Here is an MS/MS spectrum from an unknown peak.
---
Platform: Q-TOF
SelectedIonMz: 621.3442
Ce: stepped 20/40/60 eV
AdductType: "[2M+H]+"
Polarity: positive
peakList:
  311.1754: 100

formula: C19H22N2O2
name: 4-(5,5-dimethyl-2,3,4,5-tetrahydro-1H-1-benzazepine-1-carbonyl)-1-methyl-1,2-dihydropyridin-2-one
smiles: c12ccccc1N(C(=O)c1ccn(C)c(=O)c1)CCCC2(C)C
